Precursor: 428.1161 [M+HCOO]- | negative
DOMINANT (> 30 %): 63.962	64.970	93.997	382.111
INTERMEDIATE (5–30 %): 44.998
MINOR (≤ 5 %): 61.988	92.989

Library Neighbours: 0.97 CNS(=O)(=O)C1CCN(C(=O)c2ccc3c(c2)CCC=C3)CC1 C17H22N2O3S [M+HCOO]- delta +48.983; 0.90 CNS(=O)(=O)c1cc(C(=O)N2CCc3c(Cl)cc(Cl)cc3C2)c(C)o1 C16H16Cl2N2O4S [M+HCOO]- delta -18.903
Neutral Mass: 383.1183
Formula: C16H22ClN5O2S
Neutral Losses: CH2O2 (formic acid from the adduct) to 382.111
Smiles: O=S(=O)(NC)C1CCN(Cc2nnc(-c3ccc(Cl)cc3)n2C)CC1
Instrument: Orbitrap ID-X, MSn scans merged into one pseudo-MS2
Collision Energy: stepped or merged NCE 15/20/40/60
